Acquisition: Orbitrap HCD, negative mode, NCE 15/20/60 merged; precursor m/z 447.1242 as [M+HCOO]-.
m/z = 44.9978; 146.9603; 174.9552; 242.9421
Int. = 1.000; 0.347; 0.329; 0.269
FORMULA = C21H18N6OS
SMILES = c12ccccc1N(C(=O)CSc1nnc3ccc(-c4cccnc4)nn13)CCC2
